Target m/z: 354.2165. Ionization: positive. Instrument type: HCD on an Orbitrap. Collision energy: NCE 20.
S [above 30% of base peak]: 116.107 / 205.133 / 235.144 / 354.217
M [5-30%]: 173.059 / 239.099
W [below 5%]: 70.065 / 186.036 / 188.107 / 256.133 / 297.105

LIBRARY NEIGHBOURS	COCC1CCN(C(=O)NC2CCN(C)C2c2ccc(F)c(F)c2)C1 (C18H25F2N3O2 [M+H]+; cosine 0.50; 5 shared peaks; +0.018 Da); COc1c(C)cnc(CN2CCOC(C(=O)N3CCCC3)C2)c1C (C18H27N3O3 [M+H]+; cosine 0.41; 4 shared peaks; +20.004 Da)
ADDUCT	[M+H]+
FORMULA	C21H27N3O2
FRAGMENTS	235.144 C13H19N2O2+; 205.133 C12H17N2O+; 188.107 C12H14NO+; 116.107 C6H14NO+; 70.065 C4H8N+
SMILES	CCC(CC)(CO)CNc1ncccc1C(=O)N1CCc2ccccc21
